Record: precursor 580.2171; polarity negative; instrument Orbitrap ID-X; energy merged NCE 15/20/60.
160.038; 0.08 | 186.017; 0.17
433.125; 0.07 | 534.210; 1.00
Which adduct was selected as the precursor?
[M+HCOO]-
State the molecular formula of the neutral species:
C29H28F3N5O2
Canonical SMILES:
Cc1ccc(C(=O)Nc2cccc(C(F)(F)F)c2)cc1-c1ccc2nc(NCCN3CCOCC3)ncc2c1
State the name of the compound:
AMG-47a
